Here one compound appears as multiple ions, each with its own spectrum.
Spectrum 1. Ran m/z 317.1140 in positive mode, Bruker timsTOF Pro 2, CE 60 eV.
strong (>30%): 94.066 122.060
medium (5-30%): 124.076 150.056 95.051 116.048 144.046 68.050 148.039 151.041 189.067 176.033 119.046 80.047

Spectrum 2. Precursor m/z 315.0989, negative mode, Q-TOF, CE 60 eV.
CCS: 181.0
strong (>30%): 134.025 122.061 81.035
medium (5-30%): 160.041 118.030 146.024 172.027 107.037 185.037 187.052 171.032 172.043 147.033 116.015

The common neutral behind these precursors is 316.1067 from 317.1140 as [M+H]+; 316.1062 from 315.0989 as [M-H]-.
FORMULA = C16H16N2O5
FRAGMENTS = from the [M+H]+ precursor, 150.056 C8H8NO2+; 124.076 C7H10NO+; 122.060 C7H8NO+; 95.051 C6H7O+; 94.066 C6H8N+
SMILES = COc1cc(NC(=O)c2oc(C3CC3)nc2C)ccc1C(=O)O
NAME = 4-(2-cyclopropyl-4-methyl-1,3-oxazole-5-amido)-2-methoxybenzoic acid
